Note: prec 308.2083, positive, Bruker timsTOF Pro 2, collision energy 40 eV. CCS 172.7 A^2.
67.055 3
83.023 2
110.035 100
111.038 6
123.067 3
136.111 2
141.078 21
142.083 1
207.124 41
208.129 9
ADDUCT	[M+H]+
FORMULA	C15H25N5O2
FRAGMENTS	207.124 C10H15N4O+, 141.078 C5H9N4O+, 123.067 C5H7N4+, 110.035 C4H4N3O+, 67.055 C5H7+
NAME	N-[(1R,2S)-2-(3-methoxypyrrolidin-1-yl)cyclopentyl]-N,2-dimethyl-2H-1,2,3-triazole-4-carboxamide
SMILES	c1nn(C)nc1C(=O)N(C)C1CCCC1N1CCC(OC)C1
